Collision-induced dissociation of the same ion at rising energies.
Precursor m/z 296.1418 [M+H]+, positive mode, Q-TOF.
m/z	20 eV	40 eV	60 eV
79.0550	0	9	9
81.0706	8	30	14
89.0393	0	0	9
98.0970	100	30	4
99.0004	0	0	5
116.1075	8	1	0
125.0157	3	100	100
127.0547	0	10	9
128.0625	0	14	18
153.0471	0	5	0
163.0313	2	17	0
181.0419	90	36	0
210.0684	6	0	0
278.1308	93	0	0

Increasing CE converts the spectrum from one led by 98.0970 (C6H12N+) to one led by 125.0157 (C7H6Cl+).
Best-fit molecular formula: C16H22ClNO2
Molecular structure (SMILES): C1CCC(O)C1CNC(=O)CCCc1ccc(Cl)cc1
